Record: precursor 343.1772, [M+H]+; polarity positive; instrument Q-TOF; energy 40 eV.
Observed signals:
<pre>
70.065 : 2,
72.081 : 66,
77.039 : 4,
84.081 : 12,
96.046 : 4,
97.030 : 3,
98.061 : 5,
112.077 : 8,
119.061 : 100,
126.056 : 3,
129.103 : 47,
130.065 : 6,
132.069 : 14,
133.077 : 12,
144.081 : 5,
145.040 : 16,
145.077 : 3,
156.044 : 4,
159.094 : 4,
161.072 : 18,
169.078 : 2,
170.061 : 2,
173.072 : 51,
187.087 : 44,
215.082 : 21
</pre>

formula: C18H22N4O3
smiles: O=C(CCCc1nc(-c2ccccc2)no1)NCC(=O)N1CCCC1
